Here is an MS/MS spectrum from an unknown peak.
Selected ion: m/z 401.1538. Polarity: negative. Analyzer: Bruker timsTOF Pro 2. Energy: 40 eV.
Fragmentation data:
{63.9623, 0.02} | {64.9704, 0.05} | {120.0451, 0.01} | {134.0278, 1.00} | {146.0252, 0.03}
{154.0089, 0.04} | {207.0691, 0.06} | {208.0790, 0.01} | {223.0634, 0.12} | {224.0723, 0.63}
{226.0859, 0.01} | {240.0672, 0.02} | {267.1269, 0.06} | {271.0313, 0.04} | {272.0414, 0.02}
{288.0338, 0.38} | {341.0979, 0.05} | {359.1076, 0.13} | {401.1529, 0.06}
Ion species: [M-H]-. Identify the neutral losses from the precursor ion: C3H6 (propene) to 359.1076. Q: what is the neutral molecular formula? C21H26N2O4S. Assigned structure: CCCOc1ccccc1NC(=O)c1cc(S(=O)(=O)N2CCCC2)ccc1C.
